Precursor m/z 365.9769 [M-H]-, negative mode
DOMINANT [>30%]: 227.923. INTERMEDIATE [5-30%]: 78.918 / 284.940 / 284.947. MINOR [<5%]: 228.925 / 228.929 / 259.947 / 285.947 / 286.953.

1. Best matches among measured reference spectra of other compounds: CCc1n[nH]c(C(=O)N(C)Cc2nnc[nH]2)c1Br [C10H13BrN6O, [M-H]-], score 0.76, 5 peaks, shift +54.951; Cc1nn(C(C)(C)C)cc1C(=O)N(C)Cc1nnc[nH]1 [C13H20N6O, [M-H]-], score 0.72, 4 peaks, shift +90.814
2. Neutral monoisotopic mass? 366.9835
3. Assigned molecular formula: C13H11BrClN5O
4. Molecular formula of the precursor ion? C13H10BrClN5O-
5. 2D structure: c1cc2[nH]c(C(=O)N(C)Cc3nnc[nH]3)c(Cl)c2cc1Br
6. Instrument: Bruker timsTOF Pro 2
7. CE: 40 eV
8. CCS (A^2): 169.5
